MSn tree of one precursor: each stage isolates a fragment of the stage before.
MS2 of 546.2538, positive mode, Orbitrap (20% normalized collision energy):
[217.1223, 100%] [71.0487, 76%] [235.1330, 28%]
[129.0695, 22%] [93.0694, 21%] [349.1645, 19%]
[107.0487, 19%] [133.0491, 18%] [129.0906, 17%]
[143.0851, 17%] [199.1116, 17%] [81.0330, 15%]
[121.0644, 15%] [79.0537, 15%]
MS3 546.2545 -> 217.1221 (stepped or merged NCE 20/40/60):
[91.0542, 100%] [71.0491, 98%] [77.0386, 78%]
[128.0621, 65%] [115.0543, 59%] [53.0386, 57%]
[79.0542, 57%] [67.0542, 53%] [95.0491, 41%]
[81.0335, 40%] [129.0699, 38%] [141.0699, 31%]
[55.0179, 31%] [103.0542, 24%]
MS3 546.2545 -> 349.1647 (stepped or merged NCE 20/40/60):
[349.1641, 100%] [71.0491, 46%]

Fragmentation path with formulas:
C25H40NO12+ -(C11H23NO10)-> C14H17O2+
C25H40NO12+ -(C6H15NO6)-> C19H25O6+
ADDUCT	[M+NH4]+
FORMULA	C25H36O12
SMILES	OCC=CC#CC#CC=CCCC(CCO)OC1OC(CO)C(O)C(O)C1OC1OCC(O)C(O)C1O
NAME	Coreoside b
